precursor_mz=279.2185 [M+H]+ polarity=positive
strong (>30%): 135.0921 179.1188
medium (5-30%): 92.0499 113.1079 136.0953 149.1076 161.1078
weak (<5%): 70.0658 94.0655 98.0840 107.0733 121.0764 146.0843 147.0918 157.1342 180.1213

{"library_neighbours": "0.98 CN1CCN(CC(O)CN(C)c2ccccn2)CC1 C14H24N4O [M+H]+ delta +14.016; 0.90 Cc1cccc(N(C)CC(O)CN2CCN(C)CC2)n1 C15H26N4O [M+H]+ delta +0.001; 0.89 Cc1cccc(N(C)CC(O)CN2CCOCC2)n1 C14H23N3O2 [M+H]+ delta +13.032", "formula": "C15H26N4O", "rdbe": "5", "smiles": "Cc1ccnc(N(C)CC(O)CN2CCN(C)CC2)c1", "instrument": "Bruker timsTOF Pro 2", "collision_energy": "40 eV", "ccs": "164.2"}
